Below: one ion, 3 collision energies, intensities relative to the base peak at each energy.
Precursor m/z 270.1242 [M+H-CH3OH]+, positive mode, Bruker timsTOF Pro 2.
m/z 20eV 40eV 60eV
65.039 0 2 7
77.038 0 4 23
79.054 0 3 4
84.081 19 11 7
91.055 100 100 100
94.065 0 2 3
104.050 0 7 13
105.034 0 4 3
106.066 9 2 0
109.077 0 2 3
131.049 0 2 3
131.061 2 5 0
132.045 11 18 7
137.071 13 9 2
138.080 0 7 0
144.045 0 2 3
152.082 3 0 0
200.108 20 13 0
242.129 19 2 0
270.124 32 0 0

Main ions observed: 242.129 C14H16N3O+, 200.108 C13H14NO+, 137.071 C7H9N2O+, 132.045 C8H6NO+, 104.050 C7H6N+, 91.055 C7H7+, 84.081 C5H10N+, 77.038 C6H5+. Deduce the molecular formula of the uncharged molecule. C16H19N3O3. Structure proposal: o1cnc(C2CCCCN2C(=O)C(OC)c2ccccc2)n1. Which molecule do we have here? 2-methoxy-1-[2-(1,2,4-oxadiazol-3-yl)piperidin-1-yl]-2-phenylethan-1-one.
